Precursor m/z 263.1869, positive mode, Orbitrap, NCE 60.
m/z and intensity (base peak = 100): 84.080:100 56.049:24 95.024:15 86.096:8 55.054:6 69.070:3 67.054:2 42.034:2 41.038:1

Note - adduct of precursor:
[M+H]+
Q: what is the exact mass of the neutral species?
262.1794
Identify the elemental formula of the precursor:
C14H23N4O+
Assign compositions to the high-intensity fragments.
95.024 C4H3N2O+, 84.080 C5H10N+, 56.049 C3H6N+
Calculated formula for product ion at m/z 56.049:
C3H6N+
Single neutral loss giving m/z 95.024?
C10H20N2
Peaks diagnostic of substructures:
84.080 = tetrahydropyridinium (piperidine type)
Formula:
C14H22N4O
RDBE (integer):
6
Which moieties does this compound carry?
amide, secondary amine, piperidine, pyrazole
Assigned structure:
C(NC(=O)c1cnn(C2CCCNC2)c1)C1(C)CC1
